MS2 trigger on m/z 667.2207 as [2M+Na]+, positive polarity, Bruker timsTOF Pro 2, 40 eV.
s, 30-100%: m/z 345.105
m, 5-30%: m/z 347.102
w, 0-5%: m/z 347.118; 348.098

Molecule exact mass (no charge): 322.1151. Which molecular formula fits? C16H19FN2O2S.
